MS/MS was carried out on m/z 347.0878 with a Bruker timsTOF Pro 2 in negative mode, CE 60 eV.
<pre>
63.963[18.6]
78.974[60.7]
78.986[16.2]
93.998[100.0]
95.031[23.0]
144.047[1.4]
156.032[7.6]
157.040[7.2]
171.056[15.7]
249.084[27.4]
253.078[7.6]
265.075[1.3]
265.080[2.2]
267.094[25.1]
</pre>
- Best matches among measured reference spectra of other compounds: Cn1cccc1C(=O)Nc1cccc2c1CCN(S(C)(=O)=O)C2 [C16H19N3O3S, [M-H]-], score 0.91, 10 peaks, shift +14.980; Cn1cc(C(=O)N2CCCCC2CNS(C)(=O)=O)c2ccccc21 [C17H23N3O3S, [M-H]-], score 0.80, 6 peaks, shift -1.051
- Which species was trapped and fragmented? [M-H]-
- Anyone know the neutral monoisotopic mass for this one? 348.0944
- Formulas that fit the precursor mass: C17H17FN2O3S (+2.0 ppm), C14H21ClF4OS (+3.7 ppm), C18H18FO4P (+6.9 ppm), C12H15F3N6OS (-8.4 ppm); 109 CHNOPSFCl formulas within 10 ppm
- Which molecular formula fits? C17H17FN2O3S
- What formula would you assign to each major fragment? 267.094 C16H12FN2O-, 249.084 C16H10FN2-, 95.031 C6H4F-, 93.998 CH4NO2S-, 78.974 HNO2S-
- Which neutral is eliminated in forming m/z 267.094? CH4O2S
- SMILES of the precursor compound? CS(=O)(=O)N1CCc2c(cccc2NC(=O)c2ccc(F)cc2)C1
